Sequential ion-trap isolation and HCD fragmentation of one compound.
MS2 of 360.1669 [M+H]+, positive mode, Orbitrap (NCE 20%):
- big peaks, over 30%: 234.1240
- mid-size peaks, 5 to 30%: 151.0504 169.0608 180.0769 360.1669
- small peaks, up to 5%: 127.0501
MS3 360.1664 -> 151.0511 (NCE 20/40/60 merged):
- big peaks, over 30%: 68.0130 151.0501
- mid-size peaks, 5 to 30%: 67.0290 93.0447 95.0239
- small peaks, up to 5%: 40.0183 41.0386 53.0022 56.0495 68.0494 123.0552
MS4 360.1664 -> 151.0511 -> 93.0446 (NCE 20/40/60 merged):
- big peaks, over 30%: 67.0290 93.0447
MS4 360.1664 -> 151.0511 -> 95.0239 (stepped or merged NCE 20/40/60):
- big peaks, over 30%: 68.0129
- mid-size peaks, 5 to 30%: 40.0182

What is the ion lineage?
C17H22N5O4+ -(C10H15N3O2)-> C7H7N2O2+ -(C2H2O2)-> C5H5N2+
C17H22N5O4+ -(C10H15N3O2)-> C7H7N2O2+ -(C3H4O)-> C4H3N2O+
1. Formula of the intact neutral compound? C17H21N5O4
2. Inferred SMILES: COc1cnc(OC2CCN(C(=O)c3cc4n(n3)CCCO4)CC2)nc1
3. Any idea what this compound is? 5-methoxy-2-[(1-{5H,6H,7H-pyrazolo[3,2-b][1,3]oxazine-2-carbonyl}piperidin-4-yl)oxy]pyrimidine
